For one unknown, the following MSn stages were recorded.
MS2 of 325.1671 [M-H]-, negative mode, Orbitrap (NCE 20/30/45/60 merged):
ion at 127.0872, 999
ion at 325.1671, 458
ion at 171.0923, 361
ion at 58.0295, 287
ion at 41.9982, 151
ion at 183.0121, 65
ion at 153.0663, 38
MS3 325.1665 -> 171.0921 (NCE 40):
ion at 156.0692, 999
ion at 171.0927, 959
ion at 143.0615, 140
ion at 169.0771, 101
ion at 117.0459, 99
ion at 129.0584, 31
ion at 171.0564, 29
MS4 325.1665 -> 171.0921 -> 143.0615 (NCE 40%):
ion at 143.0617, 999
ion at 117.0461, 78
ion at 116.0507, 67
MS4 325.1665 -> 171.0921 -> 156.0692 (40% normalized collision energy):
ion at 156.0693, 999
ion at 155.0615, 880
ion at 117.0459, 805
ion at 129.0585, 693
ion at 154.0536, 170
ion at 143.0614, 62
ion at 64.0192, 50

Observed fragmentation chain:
C18H21N4O2- -(C7H10N2O2)-> C11H11N2- -(C2H4)-> C9H7N2-
C18H21N4O2- -(C7H10N2O2)-> C11H11N2- -(CH3)-> C10H8N2-
- Formula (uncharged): C18H22N4O2
- Structure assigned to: N1-(2-ethylquinolin-4-yl)piperidine-1,3-dicarboxamide
- Proposed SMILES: CCc1cc(NC(=O)N2CCCC(C(N)=O)C2)c2ccccc2n1
